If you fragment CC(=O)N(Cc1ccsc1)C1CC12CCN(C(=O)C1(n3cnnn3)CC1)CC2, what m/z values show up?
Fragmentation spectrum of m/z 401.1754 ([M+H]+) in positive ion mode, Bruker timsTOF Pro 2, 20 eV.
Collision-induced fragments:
#Peak m/z | RA % | ion
401.1755 | 48 | C19H25N6O2S+
373.1693 | 94 | 
330.1636 | 57 | 
218.1295 | 64 | 
175.1236 | 100 | 
108.0811 | 45 | C7H10N+
97.0108 | 69 | C5H5S+
